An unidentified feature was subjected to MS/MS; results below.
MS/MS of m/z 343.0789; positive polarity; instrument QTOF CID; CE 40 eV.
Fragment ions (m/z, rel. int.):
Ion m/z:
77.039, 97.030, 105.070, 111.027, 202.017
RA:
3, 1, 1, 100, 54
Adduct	[M+H]+
Neutral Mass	342.0708
Precursor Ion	C14H19N2O4S2+
Fragments	202.017 C7H8NO4S+; 111.027 C6H7S+
Formula	C14H18N2O4S2
Smiles	CNS(=O)(=O)c1cc(C(=O)N(C)Cc2sccc2C)c(C)o1
